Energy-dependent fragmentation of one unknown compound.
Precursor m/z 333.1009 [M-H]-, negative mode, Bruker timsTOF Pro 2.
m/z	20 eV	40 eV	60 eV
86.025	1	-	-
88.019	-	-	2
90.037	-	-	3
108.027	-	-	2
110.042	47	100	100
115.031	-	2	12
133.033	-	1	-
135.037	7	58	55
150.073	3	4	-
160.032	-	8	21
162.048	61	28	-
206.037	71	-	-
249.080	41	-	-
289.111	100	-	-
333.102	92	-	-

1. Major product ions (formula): 289.111 C14H14FN4O2-, 249.080 C11H10FN4O2-, 162.048 C8H5FN3-, 160.032 C8H3FN3-
2. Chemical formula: C15H15FN4O4
3. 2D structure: O=C(O)CC1CN(C(=O)c2cnn(-c3ccc(F)cc3)n2)CCO1
